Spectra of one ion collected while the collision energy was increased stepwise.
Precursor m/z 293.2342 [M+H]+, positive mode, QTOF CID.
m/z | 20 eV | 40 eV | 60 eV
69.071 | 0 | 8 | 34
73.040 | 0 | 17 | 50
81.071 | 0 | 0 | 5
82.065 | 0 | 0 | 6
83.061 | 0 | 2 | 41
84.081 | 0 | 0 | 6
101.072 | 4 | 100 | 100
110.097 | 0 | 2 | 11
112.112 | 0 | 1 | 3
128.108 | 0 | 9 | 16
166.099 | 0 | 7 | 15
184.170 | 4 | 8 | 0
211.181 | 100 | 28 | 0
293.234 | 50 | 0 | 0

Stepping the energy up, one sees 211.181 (C12H23N2O+) lose its lead to 101.072 (C4H9N2O+).
Q: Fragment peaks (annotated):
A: 211.181 C12H23N2O+; 166.099 C8H12N3O+; 128.108 C7H14NO+; 110.097 C7H12N+; 101.072 C4H9N2O+; 83.061 C4H7N2+; 73.040 C2H5N2O+; 69.071 C5H9+
Q: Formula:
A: C16H28N4O
Q: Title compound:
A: 1-(1-cyclohexylethyl)-3-[3-(2-methyl-1H-imidazol-1-yl)propyl]urea
Q: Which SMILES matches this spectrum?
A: Cc1nccn1CCCNC(=O)NC(C)C1CCCCC1
